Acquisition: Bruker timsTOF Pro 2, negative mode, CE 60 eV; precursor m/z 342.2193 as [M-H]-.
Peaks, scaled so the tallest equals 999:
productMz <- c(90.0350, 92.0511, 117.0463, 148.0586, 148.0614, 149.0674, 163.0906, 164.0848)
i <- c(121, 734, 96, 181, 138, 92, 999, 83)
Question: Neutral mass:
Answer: 343.2260
Question: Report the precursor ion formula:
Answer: C20H28N3O2-
Question: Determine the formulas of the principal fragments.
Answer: 117.0463 C7H5N2-, 92.0511 C6H6N-, 90.0350 C6H4N-
Question: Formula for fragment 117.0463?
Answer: C7H5N2-
Question: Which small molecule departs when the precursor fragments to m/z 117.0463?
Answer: C13H23NO2
Question: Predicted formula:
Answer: C20H29N3O2
Question: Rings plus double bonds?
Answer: 8
Question: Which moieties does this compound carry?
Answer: amide; pyridine
Question: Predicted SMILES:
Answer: Cc1nc(C(=O)N(C)C)ccc1C(=O)NC1CC2CCC1(C)C2(C)C
Question: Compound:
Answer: N2,N2,6-trimethyl-N5-{1,7,7-trimethylbicyclo[2.2.1]heptan-2-yl}pyridine-2,5-dicarboxamide
